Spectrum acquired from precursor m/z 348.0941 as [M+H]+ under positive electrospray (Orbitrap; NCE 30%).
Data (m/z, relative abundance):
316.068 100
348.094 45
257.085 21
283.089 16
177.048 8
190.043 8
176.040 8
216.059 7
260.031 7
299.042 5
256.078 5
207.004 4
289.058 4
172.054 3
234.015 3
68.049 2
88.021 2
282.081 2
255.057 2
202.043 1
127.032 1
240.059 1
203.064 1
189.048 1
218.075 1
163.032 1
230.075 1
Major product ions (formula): 316.068 C14H14N5S2+, 299.042 C14H11N4S2+, 216.059 C11H10N3S+, 190.043 C9H8N3S+, 177.048 C9H9N2S+, 176.040 C9H8N2S+, 172.054 C6H10N3OS+. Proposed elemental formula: C15H17N5OS2. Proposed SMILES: COCc1nsc(N2CCN(c3nc4ccccc4s3)CC2)n1.
